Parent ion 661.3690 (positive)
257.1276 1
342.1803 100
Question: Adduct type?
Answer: [2M+Na]+
Question: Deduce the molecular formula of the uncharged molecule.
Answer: C17H25N3O3
Question: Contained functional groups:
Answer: amide; tertiary amine; benzene ring; morpholine
Question: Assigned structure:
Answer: Cc1ccccc1CN(C)C(=O)CN1CCOC(C)C1C(N)=O
Question: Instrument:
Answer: Bruker timsTOF Pro 2
Question: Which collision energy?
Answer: 60 eV
Question: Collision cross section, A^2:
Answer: 252.2
